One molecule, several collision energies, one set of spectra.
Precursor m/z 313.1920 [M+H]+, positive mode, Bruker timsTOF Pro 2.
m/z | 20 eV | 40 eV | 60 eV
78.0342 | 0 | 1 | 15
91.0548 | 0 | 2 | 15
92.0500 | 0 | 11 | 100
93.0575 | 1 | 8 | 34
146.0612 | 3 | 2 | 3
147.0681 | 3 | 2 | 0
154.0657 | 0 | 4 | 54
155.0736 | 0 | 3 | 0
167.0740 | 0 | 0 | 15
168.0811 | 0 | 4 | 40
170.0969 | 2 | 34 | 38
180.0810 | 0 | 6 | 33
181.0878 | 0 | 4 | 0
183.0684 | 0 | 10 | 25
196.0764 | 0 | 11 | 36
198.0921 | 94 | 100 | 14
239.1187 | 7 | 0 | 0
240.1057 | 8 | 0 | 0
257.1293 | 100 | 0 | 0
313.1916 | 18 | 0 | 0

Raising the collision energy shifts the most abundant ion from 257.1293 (C15H17N2O2+) to 92.0500 (C6H6N+).
For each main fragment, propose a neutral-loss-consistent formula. 257.1293 C15H17N2O2+, 198.0921 C13H12NO+, 196.0764 C13H10NO+, 183.0684 C12H9NO+, 180.0810 C13H10N+, 170.0969 C12H12N+, 168.0811 C12H10N+, 167.0740 C12H9N+. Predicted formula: C19H24N2O2. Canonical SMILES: CC1(C)CC(NCc2cccc(OCc3ccccn3)c2)CO1.
